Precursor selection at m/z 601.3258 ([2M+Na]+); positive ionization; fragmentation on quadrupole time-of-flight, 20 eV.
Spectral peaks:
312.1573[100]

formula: C17H23NO3
